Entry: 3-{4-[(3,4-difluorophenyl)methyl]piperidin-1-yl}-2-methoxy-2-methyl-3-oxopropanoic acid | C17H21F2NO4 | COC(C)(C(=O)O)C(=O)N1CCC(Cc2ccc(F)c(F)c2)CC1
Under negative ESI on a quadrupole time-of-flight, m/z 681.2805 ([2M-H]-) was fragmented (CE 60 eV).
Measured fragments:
85.0294 10
102.0562 28
127.0367 49
153.0525 5
179.0682 3
181.0840 88
210.1100 48
232.1136 2
252.1210 11
280.1160 100
